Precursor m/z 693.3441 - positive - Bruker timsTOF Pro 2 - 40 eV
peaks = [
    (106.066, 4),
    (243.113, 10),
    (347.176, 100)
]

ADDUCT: [2M+H]+
FORMULA: C22H22N2O2
FRAGMENTS: 347.176 C22H23N2O2+, 243.113 C14H15N2O2+, 106.066 C7H8N+
GROUPS: amide; benzene ring; pyridine
SMILES: CC(Oc1ccc(C(=O)NCCc2cccnc2)cc1)c1ccccc1
